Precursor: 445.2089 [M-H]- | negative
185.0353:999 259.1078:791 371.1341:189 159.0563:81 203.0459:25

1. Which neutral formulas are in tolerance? C20H32F2N4O3S (-0.3 ppm), C19H34ClF3N2O4 (+0.6 ppm), C22H30N4O6 (-0.8 ppm), C22H33ClF6 (-3.0 ppm); 73 CHNOPSFCl formulas within 5 ppm
2. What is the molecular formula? C22H30N4O6
3. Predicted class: Phenylcarbamic acid esters
4. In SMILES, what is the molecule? CC(C)(C)OC(=O)Nc1ccc(-c2cc(C(=O)NCCCCCCC(=O)NO)no2)cc1
5. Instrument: Orbitrap ID-X
6. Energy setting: NCE 20%
